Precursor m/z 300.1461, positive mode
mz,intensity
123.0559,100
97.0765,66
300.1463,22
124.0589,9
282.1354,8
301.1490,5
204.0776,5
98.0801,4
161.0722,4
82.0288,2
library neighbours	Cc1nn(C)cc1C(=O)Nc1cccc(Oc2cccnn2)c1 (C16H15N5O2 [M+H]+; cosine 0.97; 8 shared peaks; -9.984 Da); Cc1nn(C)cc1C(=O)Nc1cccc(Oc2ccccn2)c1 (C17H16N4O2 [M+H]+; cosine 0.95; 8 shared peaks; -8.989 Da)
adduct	[M+H]+
candidate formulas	C7H19ClFN9O (+1.0 ppm), C9H23Cl2N7 (-1.3 ppm), C15H17N5O2 (+2.0 ppm); 25 CHNOPSFCl formulas within 10 ppm
formula	C15H17N5O2
fragments	282.1354 C15H16N5O+; 123.0559 C6H7N2O+; 97.0765 C5H9N2+
neutral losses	H2O (water) to 282.1354
smiles	Cc1c(C(=O)Nc2cccc(N3CCNC3=O)c2)cnn1C
instrument	Bruker timsTOF Pro 2
collision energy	20/40/60 eV combined
ccs	166.2
